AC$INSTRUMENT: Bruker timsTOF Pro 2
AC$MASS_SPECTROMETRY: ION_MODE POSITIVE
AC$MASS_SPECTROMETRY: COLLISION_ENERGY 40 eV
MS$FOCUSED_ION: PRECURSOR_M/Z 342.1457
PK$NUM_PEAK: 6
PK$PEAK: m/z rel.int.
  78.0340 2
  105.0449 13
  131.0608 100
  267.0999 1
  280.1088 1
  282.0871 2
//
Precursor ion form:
[M+H]+
Q: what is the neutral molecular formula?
C18H19N3O4
Proposed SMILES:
COCC(=O)Nc1ccc(OC)c(OCc2cn3ccccc3n2)c1
